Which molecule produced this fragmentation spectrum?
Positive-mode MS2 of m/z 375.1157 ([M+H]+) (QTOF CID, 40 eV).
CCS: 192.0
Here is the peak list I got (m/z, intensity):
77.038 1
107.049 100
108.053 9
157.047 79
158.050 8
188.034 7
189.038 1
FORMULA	C19H16F2N2O4
SMILES	CN(Cc1ccc(OC(F)F)cc1)C(=O)c1ccc2c(c1)C(=O)N(C)C2=O
